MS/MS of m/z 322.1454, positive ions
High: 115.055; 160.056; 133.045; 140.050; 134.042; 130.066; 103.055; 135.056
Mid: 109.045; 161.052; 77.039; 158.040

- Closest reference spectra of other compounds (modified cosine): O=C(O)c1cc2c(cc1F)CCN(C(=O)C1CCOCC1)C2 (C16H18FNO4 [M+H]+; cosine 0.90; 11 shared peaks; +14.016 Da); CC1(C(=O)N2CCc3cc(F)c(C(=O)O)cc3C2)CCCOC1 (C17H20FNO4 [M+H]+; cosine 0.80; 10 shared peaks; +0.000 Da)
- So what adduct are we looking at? [M+H]+
- What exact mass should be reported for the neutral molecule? 321.1376
- Formula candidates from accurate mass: C10H20FN7O2S (-0.6 ppm), C17H20FNO4 (+1.5 ppm), C15H20ClN5O (+7.7 ppm), C17H21ClFN3 (-8.3 ppm); 37 CHNOPSFCl formulas within 10 ppm
- what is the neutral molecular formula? C17H20FNO4
- Marker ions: 109.045 = fluorobenzyl; 77.039 = phenyl
- Substructures: carboxylic acid, amide, methoxy, benzene ring, aryl fluoride
- Structure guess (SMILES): COC1(CC(=O)N2CCc3cc(F)c(C(=O)O)cc3C2)CCC1
- Instrument: Bruker timsTOF Pro 2
- Energy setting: 60 eV
- CCS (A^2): 177.8
